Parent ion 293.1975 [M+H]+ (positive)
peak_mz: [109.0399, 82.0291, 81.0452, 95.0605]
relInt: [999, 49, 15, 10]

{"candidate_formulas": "C15H24N4O2 (+1.0 ppm), C15H32OS2 (+2.6 ppm), C12H25FN4O3 (-2.9 ppm), C14H29ClN2O2 (-5.2 ppm), C8H21FN10O (+6.3 ppm); 10 CHNOPSFCl formulas within 10 ppm", "formula": "C15H24N4O2", "smiles": "CN1CCOC(CN(CC2CC2)C(=O)c2cnn(C)c2)C1", "instrument": "Bruker timsTOF Pro 2", "collision_energy": "60 eV", "ccs": "169.4"}
